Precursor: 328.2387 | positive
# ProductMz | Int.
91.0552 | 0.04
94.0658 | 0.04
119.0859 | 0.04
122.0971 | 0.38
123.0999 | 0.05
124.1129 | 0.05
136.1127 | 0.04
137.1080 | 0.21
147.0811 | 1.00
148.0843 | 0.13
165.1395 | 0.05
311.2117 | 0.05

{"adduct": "[M+H]+", "neutral_mass": "327.2311", "candidate_formulas": "C20H29N3O (+1.1 ppm), C10H27F2N9O (+2.3 ppm), C18H34NO2P (-3.9 ppm), C19H34ClNO (-4.5 ppm); 12 CHNOPSFCl formulas within 10 ppm", "formula": "C20H29N3O", "fragments": "165.1395 C10H17N2+; 147.0811 C10H11O+; 137.1080 C8H13N2+; 124.1129 C8H14N+; 122.0971 C8H12N+", "diagnostic_ions": "91.0552 = benzyl/tropylium", "smiles": "NC1CC2(C1)C1CCCN1CCN2CCc1ccc2c(c1)CCO2", "instrument": "Bruker timsTOF Pro 2", "collision_energy": "40 eV", "ccs": "177.0"}
